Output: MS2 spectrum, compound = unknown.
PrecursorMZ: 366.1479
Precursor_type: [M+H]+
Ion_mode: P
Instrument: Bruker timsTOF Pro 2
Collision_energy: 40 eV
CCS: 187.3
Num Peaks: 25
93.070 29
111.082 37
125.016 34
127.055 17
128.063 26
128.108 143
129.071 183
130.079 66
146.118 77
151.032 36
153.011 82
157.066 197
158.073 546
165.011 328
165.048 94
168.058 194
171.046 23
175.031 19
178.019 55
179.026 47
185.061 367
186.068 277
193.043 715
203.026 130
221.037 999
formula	C19H24ClNO4
smiles	C(NC(=O)C1CC12CCOc1ccc(Cl)cc12)C1(CCO)CCOC1
